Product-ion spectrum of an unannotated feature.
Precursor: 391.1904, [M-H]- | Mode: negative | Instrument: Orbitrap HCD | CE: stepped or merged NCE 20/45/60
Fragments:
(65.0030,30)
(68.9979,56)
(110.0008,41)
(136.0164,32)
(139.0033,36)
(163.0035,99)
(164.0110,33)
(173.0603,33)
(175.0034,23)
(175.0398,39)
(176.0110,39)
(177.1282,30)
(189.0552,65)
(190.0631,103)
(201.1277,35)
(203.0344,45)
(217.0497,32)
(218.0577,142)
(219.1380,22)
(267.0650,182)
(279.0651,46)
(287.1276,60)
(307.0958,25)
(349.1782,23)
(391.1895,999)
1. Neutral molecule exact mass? 392.1988
2. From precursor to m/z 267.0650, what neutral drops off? C9H16
3. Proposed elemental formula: C25H28O4
4. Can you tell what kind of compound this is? Flavans
5. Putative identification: 8-[(2E)-3,7-dimethylocta-2,6-dienyl]-5,7-dihydroxy-2-phenyl-2,3-dihydrochromen-4-one
6. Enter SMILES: CC(C)=CCCC(C)=CCc1c(O)cc(O)c2c1OC(c1ccccc1)CC2=O
